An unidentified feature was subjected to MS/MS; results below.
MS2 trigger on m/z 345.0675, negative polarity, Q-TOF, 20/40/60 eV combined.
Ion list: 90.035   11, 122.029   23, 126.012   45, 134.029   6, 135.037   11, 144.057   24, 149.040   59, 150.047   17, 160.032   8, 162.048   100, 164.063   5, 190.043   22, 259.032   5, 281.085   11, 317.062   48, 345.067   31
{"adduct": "[M-H]-", "formula": "C15H12ClFN6O", "groups": "amide, aniline nitrogen, benzene ring, aryl fluoride, aryl chloride", "smiles": "O=C(CNc1cc(-n2cnnn2)ccc1F)Nc1ccccc1Cl"}
